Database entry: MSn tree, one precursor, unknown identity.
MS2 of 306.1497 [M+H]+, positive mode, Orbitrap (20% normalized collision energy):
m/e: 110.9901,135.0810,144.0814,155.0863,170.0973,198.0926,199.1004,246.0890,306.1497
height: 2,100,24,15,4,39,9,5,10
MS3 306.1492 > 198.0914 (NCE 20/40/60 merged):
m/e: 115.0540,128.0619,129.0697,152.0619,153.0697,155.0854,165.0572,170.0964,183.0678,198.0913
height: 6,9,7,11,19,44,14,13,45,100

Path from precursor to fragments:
C20H20NO2+ -(C7H8O)-> C13H12NO+
Formula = C20H19NO2
Smiles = Cc1ccc(OC(C)C(=O)Nc2cccc3ccccc23)cc1
